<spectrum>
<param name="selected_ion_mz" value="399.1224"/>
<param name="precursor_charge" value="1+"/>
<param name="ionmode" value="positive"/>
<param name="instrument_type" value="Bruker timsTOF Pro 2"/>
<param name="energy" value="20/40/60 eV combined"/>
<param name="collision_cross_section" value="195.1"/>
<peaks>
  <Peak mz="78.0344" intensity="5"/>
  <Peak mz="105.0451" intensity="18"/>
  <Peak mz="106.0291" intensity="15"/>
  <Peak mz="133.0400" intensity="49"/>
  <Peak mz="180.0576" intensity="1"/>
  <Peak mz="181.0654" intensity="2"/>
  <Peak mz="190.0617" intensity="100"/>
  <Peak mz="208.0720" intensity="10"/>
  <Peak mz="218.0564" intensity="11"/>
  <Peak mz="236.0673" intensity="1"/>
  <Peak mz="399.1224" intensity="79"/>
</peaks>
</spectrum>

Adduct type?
[M+H]+
Uncharged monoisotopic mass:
398.1146
Report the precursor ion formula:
C20H20ClN4O3+
Molecular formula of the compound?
C20H19ClN4O3
Double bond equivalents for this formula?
13
Give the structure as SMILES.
Cn1c(=O)c2ccc(C(=O)N3CCCCc4cc(Cl)ccc43)nc2n(C)c1=O
